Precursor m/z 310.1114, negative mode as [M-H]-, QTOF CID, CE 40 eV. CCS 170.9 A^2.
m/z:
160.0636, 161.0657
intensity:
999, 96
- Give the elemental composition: C16H14FN5O
- Functional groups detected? amide; benzene ring; pyridine; aryl fluoride
- Give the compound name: 3-(2-fluorophenyl)-N-[5-(pyridin-2-yl)-4H-1,2,4-triazol-3-yl]propanamide
- Annotation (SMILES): O=C(CCc1ccccc1F)Nc1nnc(-c2ccccn2)[nH]1
